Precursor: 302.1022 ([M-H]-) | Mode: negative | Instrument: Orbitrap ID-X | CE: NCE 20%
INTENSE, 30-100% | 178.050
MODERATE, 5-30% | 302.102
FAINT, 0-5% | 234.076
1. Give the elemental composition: C16H17NO5
2. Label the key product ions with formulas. 178.050 C9H8NO3-
3. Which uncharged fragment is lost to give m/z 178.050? C7H8O2
4. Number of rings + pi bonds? 9
5. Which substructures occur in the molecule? ester; amide; alcohol; methoxy; benzene ring; furan
6. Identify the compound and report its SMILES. COC(=O)c1ccc(C(=O)NCCC(O)c2ccco2)cc1
